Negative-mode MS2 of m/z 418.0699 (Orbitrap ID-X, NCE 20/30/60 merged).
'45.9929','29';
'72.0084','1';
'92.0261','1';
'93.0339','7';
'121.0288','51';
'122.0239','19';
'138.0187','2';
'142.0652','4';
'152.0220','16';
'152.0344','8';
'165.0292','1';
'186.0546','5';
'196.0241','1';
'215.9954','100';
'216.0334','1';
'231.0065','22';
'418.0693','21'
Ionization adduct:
[M-H]-
Formula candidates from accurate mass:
C17H12F3N7OS (-1.0 ppm), C15H18ClF4NO6 (+3.1 ppm), C27H11F2NO2 (+3.3 ppm), C18H17N3O7S (-3.7 ppm); 117 CHNOPSFCl formulas within 5 ppm
Empirical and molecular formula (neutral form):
C18H17N3O7S
Peak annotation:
231.0065 C7H7N2O5S-, 121.0288 C7H5O2-, 45.9929 NO2-
m/z 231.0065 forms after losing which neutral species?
C11H9NO2
Structure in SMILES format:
COc1ccc(S(=O)(=O)NC(Cc2c[nH]c3ccccc23)C(=O)O)cc1[N+](=O)[O-]
